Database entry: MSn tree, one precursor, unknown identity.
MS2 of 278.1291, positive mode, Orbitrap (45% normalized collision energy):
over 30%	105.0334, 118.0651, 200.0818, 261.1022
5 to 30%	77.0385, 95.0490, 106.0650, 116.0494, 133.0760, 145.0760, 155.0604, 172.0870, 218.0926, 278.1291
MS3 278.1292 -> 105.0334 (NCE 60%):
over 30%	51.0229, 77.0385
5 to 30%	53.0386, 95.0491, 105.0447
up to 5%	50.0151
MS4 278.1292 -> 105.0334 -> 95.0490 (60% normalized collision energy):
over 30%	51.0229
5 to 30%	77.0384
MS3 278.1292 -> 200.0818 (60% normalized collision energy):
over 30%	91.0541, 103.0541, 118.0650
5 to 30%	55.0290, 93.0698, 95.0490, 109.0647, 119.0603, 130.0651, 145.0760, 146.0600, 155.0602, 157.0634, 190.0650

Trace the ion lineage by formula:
C17H16N3O+ -(C10H11N3)-> C7H5O+
C17H16N3O+ -(C6H6)-> C11H10N3O+
In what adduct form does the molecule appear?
[M+H]+
From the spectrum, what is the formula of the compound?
C17H15N3O
Structure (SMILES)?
Cc1ccc(-n2cnc(N)c2C(=O)c2ccccc2)cc1
